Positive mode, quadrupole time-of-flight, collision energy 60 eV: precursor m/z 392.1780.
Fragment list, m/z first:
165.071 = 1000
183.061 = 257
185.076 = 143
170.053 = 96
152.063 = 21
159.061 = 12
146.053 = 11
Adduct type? [M+H]+. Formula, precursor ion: C23H23FN3O2+. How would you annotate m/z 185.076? C13H10F+. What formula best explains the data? C23H22FN3O2. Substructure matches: amide; benzene ring; pyridine; morpholine; aryl fluoride. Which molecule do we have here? N-[(4-fluorophenyl)(phenyl)methyl]-4-(morpholin-4-yl)pyridine-2-carboxamide. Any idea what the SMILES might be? O=C(NC(c1ccccc1)c1ccc(F)cc1)c1cc(N2CCOCC2)ccn1.
